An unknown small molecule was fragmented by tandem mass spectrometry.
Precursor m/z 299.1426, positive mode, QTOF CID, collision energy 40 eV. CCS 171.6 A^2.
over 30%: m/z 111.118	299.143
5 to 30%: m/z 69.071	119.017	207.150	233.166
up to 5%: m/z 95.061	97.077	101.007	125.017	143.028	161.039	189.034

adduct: [M+H]+
formula: C14H22N2O3S
name: 3-[5-(4,4-dimethylcyclohexyl)-1,2,4-oxadiazol-3-yl]-1lambda6-thiolane-1,1-dione
smiles: CC1(C)CCC(c2nc(C3CCS(=O)(=O)C3)no2)CC1
